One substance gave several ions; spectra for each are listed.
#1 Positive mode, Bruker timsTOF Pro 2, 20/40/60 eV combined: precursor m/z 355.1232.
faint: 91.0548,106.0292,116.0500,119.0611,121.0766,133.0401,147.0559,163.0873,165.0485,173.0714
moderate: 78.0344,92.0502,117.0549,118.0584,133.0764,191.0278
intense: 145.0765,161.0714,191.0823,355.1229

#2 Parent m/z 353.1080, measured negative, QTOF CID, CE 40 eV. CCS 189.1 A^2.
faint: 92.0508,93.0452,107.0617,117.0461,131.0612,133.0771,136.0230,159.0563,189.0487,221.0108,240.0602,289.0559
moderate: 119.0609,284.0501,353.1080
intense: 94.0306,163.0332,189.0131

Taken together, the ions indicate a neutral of 354.1159 from 355.1232 as [M+H]+; 354.1153 from 353.1080 as [M-H]-.
FORMULA	C18H18N4O2S
FRAGMENTS	from the [M-H]- precursor, 189.0131 C9H5N2OS-, 163.0332 C8H7N2S-, 119.0609 C7H7N2-, 107.0617 C6H7N2-
SMILES	Cc1nc2ccc(NC(=O)c3cccnc3N3CCOCC3)cc2s1
